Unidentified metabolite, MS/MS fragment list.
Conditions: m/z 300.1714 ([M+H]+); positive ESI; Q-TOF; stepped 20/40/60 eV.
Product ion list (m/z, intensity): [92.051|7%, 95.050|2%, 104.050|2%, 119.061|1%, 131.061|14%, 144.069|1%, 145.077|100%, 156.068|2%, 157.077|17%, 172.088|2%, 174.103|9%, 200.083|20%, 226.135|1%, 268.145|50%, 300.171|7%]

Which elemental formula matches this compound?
C17H21N3O2
Deduced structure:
COC1(CC(=O)N2CC(c3nc4ccccc4[nH]3)C2)CCC1
Which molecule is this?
1-[3-(1H-1,3-benzodiazol-2-yl)azetidin-1-yl]-2-(1-methoxycyclobutyl)ethan-1-one
